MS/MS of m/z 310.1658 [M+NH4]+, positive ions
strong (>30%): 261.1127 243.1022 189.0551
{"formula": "C16H20O5", "precursor_ion": "C16H24NO5+", "class": "Phenylpropanoids and polyketides > Coumarins and derivatives", "name": "8-(2-hydroxy-3-methoxy-3-methylbutyl)-7-methoxychromen-2-one", "smiles": "COc1ccc2ccc(=O)oc2c1CC(O)C(C)(C)OC", "instrument": "Orbitrap ID-X", "collision_energy": "20% (normalized)"}
